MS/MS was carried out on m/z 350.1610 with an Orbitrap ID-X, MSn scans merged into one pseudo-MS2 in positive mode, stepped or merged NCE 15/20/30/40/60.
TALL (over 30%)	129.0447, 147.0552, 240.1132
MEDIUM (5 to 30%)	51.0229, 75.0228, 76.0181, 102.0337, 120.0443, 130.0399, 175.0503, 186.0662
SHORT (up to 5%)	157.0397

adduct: [M+H]+
neutral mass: 349.1539
precursor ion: C19H20N5O2+
fragments: 240.1132 C14H14N3O+, 147.0552 C8H7N2O+, 130.0399 C7H4N3+, 129.0447 C8H5N2+, 51.0229 C4H3+
formula: C19H19N5O2
groups: amide, benzene ring, piperidine
smiles: c1ccc2ncc(C(=O)N3CCCC(Oc4ccc(C)nn4)C3)nc2c1
